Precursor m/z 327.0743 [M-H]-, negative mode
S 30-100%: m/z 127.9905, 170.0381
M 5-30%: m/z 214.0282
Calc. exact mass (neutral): 328.0826. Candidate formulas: C9H18Cl2N6O3 (-0.5 ppm), C14H17ClN2O5 (-3.1 ppm), C9H21N4O3PS2 (+7.0 ppm); 81 CHNOPSFCl formulas within 10 ppm. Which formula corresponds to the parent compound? C14H17ClN2O5. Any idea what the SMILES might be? CC(C)Oc1ncc(C(=O)N2CCOCC2C(=O)O)cc1Cl. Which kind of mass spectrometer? Bruker timsTOF Pro 2. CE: 40 eV. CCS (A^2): 246.4.
